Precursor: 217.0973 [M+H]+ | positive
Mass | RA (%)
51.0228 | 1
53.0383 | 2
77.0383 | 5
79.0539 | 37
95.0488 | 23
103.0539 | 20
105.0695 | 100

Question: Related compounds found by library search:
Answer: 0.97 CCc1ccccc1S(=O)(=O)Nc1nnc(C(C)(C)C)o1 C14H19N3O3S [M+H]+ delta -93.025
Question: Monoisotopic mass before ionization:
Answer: 216.0899
Question: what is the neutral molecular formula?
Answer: C12H12N2O2
Question: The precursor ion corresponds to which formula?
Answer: C12H13N2O2+
Question: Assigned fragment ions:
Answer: 105.0695 C8H9+; 103.0539 C8H7+; 79.0539 C6H7+
Question: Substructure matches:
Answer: carboxylic acid; benzene ring; pyrazole
Question: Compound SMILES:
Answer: Cc1cccc(Cn2cc(C(=O)O)cn2)c1
Question: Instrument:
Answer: Orbitrap ID-X
Question: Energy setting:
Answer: 60% (normalized)
